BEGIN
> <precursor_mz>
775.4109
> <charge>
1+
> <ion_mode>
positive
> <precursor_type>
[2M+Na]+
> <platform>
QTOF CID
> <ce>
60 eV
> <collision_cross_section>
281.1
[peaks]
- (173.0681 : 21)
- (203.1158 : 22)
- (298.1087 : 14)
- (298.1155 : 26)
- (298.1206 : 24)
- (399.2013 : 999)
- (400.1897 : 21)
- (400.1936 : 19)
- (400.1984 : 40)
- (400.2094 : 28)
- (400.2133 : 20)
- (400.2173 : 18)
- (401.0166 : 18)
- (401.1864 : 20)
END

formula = C19H28N4O4
smiles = CCN(CC(=O)Nc1ccc(NC(C)=O)cc1)CC(=O)N1CCOC(C)C1
